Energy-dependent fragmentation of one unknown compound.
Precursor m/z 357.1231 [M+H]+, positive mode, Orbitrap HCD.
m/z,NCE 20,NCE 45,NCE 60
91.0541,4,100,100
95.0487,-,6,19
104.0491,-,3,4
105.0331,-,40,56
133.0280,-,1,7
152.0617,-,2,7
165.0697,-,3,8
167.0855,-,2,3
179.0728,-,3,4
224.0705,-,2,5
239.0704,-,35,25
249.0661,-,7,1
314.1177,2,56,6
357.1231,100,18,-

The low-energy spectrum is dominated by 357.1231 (C22H17N2O3+), the high-energy spectrum by 91.0541 (C7H7+).
Fragments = 105.0331 C7H5O+, 95.0487 C6H7O+, 91.0541 C7H7+
Formula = C22H16N2O3
Smiles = O=C(OCc1ccccc1)c1cccc(-c2nnc(-c3ccccc3)o2)c1
